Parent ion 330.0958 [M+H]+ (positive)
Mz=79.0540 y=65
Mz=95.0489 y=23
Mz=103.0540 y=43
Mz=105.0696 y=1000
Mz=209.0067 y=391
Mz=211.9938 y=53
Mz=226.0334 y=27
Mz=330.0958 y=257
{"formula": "C18H16FNO2S", "smiles": "COc1c(C(=O)NCc2ccccc2C)sc2cccc(F)c12", "name": "4-fluoro-3-methoxy-N-[(2-methylphenyl)methyl]-1-benzothiophene-2-carboxamide", "instrument": "Orbitrap ID-X", "collision_energy": "NCE 20/30/60 merged"}
